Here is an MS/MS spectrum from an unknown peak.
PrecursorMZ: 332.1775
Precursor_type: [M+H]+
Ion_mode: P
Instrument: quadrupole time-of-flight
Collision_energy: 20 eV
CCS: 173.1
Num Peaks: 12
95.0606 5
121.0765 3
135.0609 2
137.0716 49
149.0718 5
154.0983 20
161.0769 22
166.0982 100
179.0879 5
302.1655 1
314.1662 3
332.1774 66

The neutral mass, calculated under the [M+H]+ assumption, is 332.1775 - 1.0073 = 331.1702 Da.
Elemental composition C18H22FN3O2 (+1.9 ppm, RDBE 9), picked from 37 formulas within 10 ppm.
Fragment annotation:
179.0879 C11H12FO+, loss of C7H11N3O
161.0769 C11H10F+, loss of C7H13N3O2
95.0606 C5H7N2+, loss of C13H16FNO2
Q: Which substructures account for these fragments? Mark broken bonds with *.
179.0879 *CC1CCOC1c1ccc(F)cc1
95.0606 *Cc1ccnn1C
Hit: N-{[(2R,3S)-2-(4-fluorophenyl)oxolan-3-yl]methyl}-3-(1-methyl-1H-pyrazol-5-yl)propanamide, C18H22FN3O2, Cn1nccc1CCC(=O)NCC1CCOC1c1ccc(F)cc1
